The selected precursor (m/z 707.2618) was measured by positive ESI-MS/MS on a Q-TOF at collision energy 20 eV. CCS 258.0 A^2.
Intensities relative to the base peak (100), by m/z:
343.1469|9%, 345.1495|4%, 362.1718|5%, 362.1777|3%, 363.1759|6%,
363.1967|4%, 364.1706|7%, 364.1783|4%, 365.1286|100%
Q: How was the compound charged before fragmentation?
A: [2M+Na]+
Q: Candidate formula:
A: C19H19FN2O3
Q: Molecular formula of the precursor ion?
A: C38H38F2N4NaO6+
